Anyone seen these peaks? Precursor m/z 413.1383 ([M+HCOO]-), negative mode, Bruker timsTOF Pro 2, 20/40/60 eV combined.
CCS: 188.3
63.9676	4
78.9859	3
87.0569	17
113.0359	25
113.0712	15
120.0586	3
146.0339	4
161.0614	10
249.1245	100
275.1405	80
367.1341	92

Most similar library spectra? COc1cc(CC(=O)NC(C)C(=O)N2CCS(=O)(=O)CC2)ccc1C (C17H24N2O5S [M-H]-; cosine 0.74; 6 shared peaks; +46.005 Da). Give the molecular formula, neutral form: C17H24N2O5S. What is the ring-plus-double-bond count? 7. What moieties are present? amide, sulfone, methoxy, benzene ring. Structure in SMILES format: COc1ccc(C)cc1CC(=O)NC(C)C(=O)N1CCS(=O)(=O)CC1. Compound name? N-[1-(1,1-dioxo-1lambda6-thiomorpholin-4-yl)-1-oxopropan-2-yl]-2-(2-methoxy-5-methylphenyl)acetamide.
